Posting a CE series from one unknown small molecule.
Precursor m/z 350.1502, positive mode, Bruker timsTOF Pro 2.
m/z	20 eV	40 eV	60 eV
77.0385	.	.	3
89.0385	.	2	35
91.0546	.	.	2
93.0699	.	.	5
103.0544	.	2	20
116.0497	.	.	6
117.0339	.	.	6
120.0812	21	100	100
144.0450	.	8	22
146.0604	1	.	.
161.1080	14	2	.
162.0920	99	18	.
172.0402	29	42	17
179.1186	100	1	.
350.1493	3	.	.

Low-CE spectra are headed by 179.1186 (C10H15N2O+); high-CE spectra are headed by 120.0812 (C8H10N+).
Ion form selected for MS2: [M+H]+. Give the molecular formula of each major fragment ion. 179.1186 C10H15N2O+, 172.0402 C10H6NO2+, 162.0920 C10H12NO+, 161.1080 C10H13N2+, 144.0450 C9H6NO+, 120.0812 C8H10N+, 103.0544 C8H7+, 89.0385 C7H5+. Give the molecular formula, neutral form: C20H19N3O3. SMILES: CC(=O)NCC(NC(=O)c1c[nH]c(=O)c2ccccc12)c1ccccc1.
